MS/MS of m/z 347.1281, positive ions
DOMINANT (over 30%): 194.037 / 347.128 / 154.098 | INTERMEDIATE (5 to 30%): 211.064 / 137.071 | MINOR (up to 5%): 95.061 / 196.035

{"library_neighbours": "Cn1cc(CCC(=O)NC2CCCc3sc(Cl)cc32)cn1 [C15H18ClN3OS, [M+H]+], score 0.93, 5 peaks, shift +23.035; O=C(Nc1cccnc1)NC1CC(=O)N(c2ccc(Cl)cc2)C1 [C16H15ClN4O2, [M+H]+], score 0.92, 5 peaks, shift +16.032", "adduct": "[M+H]+", "neutral_mass": "346.1197", "formula": "C17H19ClN4O2", "groups": "amide, lactam, benzene ring, pyrazole, aryl chloride", "smiles": "Cn1cc(CCC(=O)NC2CC(=O)N(c3ccccc3Cl)C2)cn1", "instrument": "Bruker timsTOF Pro 2", "collision_energy": "20 eV"}
